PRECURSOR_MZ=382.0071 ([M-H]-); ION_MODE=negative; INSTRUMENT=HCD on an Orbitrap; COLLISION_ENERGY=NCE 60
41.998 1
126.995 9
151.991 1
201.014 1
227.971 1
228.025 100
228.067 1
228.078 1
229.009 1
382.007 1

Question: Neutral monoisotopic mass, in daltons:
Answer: 383.0148
Question: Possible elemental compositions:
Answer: C15H8ClF6NO2 (-1.0 ppm), C9H12F3NO10S (+2.5 ppm), C15H13NO7S2 (+2.7 ppm), C13H10N3O9P (-2.8 ppm); 91 CHNOPSFCl formulas within 5 ppm
Question: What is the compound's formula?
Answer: C15H8ClF6NO2
Question: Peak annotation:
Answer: 228.025 C8H4F6N-; 126.995 C6H4ClO-
Question: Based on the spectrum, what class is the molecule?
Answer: Anilides
Question: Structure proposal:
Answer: O=C(Nc1cc(C(F)(F)F)cc(C(F)(F)F)c1)c1cc(Cl)ccc1O
